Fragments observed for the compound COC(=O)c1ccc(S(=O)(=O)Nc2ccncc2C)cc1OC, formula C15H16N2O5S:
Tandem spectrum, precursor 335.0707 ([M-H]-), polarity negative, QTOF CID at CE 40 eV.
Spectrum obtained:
107.062:420 C6H7N2-; 150.032:562 C8H6O3-
165.055:364 C9H9O3-; 181.051:465
197.073:723; 211.088:471
225.068:395; 255.078:704
262.043:999 C12H10N2O3S-; 271.110:212
319.040:448 C14H11N2O5S-; 335.071:206 C15H15N2O5S-
Collision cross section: 178.7
